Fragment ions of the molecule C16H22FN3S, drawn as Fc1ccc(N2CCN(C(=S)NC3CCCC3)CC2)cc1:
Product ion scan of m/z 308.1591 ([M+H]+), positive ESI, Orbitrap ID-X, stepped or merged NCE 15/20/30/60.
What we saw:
s (over 30%):
138.071 [C8H9FN+], 181.113 [C10H14FN2+]
m (5 to 30%):
44.049 [C2H6N+], 69.070 [C5H9+]
w (up to 5%):
59.990 [CH2NS+], 136.056 [C8H7FN+], 179.098 [C10H12FN2+], 223.070 [C11H12FN2S+], 308.157
